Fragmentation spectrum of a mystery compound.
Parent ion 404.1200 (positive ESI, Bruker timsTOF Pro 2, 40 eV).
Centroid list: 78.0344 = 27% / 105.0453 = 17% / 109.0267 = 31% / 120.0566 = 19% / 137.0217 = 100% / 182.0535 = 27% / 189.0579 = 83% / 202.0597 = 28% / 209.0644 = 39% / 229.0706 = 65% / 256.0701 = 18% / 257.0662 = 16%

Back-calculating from [M+H]+, 404.1200 - 1.0073 yields a neutral mass of 403.1127 Da.
163 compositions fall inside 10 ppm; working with C16H12F3N9O (+2.6 ppm; RDBE 14).
Interpreting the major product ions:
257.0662 C10H8F3N4O+, loss of C6H5N5
256.0701 C11H9F3N3O+, loss of C5H4N6
229.0706 C9H8F3N4+, loss of C7H5N5O
109.0267 C4H4F3+, loss of C12H9N9O
Conclusion: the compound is FC(F)(F)C1(c2nc(-c3ccccn3)no2)CCN(c2nccn3nnnc23)C1, formula C16H12F3N9O.
